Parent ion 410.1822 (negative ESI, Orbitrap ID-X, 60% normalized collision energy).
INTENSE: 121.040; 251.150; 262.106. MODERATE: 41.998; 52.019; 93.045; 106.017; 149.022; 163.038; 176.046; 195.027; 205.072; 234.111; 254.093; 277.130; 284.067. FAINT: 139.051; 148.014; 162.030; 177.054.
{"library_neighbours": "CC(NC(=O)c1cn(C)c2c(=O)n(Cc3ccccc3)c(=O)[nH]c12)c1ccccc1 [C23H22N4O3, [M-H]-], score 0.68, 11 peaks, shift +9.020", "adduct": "[M-H]-", "candidate_formulas": "C13H26F5N5O4 (-2.5 ppm), C21H25N5O4 (-2.9 ppm), C21H30FNO4S (+3.7 ppm), C17H35ClN3O2PS (+4.5 ppm); 47 CHNOPSFCl formulas within 5 ppm", "formula": "C21H25N5O4", "smiles": "Cc1ccc(-n2c(=O)[nH]c3c(C(=O)NCCN4CCOCC4)cn(C)c3c2=O)cc1"}
